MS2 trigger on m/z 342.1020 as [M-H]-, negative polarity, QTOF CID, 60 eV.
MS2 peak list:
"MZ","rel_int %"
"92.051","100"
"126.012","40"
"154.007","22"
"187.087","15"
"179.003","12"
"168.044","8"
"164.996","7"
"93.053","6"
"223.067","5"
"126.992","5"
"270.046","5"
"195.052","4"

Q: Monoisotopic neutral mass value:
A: 343.1088
Q: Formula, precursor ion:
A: C18H17ClN3O2-
Q: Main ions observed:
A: 187.087 C11H11N2O-, 179.003 C8H4ClN2O-, 154.007 C7H5ClNO-, 126.012 C6H5ClN-, 92.051 C6H6N-
Q: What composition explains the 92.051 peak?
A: C6H6N-
Q: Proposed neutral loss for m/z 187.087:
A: C7H6ClNO
Q: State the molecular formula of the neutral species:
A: C18H18ClN3O2
Q: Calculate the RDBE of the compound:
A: 11
Q: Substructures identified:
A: amide; benzene ring; pyridine; pyrrolidine; aryl chloride
Q: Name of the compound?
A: N-[5-chloro-2-(pyrrolidine-1-carbonyl)phenyl]-2-methylpyridine-3-carboxamide
Q: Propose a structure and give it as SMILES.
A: Cc1ncccc1C(=O)Nc1cc(Cl)ccc1C(=O)N1CCCC1
